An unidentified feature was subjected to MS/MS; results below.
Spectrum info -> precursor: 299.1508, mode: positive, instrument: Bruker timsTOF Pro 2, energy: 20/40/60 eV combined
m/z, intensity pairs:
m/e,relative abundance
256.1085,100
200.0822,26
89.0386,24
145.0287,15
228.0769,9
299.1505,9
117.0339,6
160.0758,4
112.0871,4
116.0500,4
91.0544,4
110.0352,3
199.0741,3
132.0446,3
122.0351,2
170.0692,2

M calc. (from [M+H]+): 299.1508 - 1.0073 = 298.1435 Da
Against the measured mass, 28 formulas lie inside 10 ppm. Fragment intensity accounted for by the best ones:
C9H18N10S -0.5 ppm, 76%
C8H20ClFN8O +0.9 ppm, 76%
C16H18N4O2 +1.8 ppm, 99%
C11H19ClN8 +4.7 ppm, 92%
Selected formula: C16H18N4O2 (error +1.8 ppm, RDBE 10).
So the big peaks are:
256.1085 C14H14N3O2+, loss of C2H5N
228.0769 C12H10N3O2+, loss of C4H9N
200.0822 C11H10N3O+, loss of C5H9NO
160.0758 C10H10NO+, loss of C6H9N3O
145.0287 C9H5O2+, loss of C7H14N4
117.0339 C8H5O+, loss of C8H14N4O
116.0500 C8H6N+, loss of C8H13N3O2
112.0871 C5H10N3+, loss of C11H9NO2
89.0386 C7H5+, loss of C9H14N4O2
Cleaved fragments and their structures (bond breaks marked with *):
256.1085 *C(=O)c1ccccc1C(*)C(=O)Nc1ccnn1CC
160.0758 *C1CN(C)C(=O)c2ccccc21
112.0871 *Nc1ccnn1CC
Compound: N-(1-ethyl-1H-pyrazol-5-yl)-2-methyl-1-oxo-1,2,3,4-tetrahydroisoquinoline-4-carboxamide. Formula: C16H18N4O2. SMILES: CCn1nccc1NC(=O)C1CN(C)C(=O)c2ccccc21.
Stereochemistry: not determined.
